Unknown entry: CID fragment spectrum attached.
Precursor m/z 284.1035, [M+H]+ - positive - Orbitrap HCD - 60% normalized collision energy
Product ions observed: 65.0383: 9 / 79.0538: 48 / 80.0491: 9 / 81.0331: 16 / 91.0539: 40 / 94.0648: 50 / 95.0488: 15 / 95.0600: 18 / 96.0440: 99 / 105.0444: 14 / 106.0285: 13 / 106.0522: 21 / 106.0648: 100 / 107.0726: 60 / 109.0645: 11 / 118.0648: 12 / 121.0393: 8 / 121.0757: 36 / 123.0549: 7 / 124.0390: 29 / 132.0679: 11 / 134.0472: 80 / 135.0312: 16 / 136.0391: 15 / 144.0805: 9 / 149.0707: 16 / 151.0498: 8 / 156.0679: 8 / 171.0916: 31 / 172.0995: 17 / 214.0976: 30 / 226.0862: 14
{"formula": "C15H13N3O3", "smiles": "Cc1ccc(-n2c(-c3ccc(O)cc3O)n[nH]c2=O)cc1"}
